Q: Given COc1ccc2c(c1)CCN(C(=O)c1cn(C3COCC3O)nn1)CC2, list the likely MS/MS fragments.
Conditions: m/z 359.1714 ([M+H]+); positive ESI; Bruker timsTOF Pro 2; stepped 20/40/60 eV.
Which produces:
- ++ (5–30 %): 159.081 [C11H11O+]	161.091	216.102
- +++ (> 30 %): 156.066	176.108 [C11H14NO+]	331.166	359.171 [C18H23N4O4+]
CCS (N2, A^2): 182.5
